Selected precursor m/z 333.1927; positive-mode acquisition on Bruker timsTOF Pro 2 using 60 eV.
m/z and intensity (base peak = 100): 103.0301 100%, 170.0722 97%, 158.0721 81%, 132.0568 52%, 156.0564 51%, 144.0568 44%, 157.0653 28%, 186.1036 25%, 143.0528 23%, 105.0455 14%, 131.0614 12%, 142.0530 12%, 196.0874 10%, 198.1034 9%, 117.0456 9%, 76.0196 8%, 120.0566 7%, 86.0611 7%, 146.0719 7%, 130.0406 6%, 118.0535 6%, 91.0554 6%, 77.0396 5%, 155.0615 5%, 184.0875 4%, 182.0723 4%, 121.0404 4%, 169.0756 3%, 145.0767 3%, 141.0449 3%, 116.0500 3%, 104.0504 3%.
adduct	[M+H]+
formula	C17H24N4O3
fragments	186.1036 C11H12N3+; 170.0722 C10H8N3+; 158.0721 C9H8N3+; 156.0564 C9H6N3+; 144.0568 C8H6N3+; 132.0568 C7H6N3+; 105.0455 C6H5N2+; 103.0301 C6H3N2+
smiles	CN(C)C(=O)COCC1CN(c2cc(C#N)ccn2)CC(C)(C)O1
